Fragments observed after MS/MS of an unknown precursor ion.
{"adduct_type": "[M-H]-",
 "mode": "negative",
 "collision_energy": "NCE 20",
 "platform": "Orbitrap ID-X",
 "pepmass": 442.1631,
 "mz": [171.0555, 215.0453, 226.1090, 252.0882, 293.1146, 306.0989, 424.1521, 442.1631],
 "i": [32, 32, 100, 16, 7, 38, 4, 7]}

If [M-H]- is correct, the neutral compound is 442.1631 + 1.0073 = 443.1704 Da.
90 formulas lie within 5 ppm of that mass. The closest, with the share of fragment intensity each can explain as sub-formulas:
C19H26FN3O8 0.0 ppm, 100%
C23H21N7O3 -0.5 ppm, 100%
C15H25N9O5S +1.0 ppm, 100%
Tied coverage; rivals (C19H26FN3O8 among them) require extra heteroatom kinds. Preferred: C23H21N7O3, -0.5 ppm, RDBE 17.
Subformula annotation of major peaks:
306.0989 C16H12N5O2-, loss of C7H8N2O
293.1146 C15H13N6O-, loss of C8H7NO2
252.0882 C13H10N5O-, loss of C10H10N2O2
226.1090 C12H12N5-, loss of C11H8N2O3
215.0453 C11H7N2O3-, loss of C12H13N5
Formula C23H21N7O3 - structure O=C(CC1NC(=O)c2ccccc2NC1=O)Nc1n[nH]c(CCc2c[nH]c3ccccc23)n1.
What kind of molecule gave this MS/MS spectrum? Organoheterocyclic compounds > Benzodiazepines
